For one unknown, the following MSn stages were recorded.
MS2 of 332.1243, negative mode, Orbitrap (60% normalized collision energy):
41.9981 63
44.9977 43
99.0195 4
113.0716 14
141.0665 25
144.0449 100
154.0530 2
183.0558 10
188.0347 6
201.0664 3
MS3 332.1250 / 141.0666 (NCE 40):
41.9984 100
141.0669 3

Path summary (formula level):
C16H18N3O5-, minus C10H9NO3 gives C6H9N2O2-
So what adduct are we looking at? [M+HCOO]-
What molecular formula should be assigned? C15H17N3O3
Deduced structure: CC(C)NC(=O)CNC(=O)c1ccnc(-c2ccco2)c1
